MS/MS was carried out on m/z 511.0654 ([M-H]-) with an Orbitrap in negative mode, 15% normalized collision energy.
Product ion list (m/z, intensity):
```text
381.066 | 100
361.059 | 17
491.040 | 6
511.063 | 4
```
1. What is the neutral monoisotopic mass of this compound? 512.0731
2. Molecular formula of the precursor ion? C24H15Cl2F2N6O-
3. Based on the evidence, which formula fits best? C24H16Cl2F2N6O
4. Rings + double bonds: 18
5. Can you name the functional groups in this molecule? amide, benzene ring, pyridine, pyrazole, aryl fluoride, aryl chloride
6. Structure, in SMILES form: CC1=C(C(=O)Nc2cc3cn[nH]c3cc2F)C(c2ccc(Cl)cc2F)N=C(c2ccnc(Cl)c2)N1
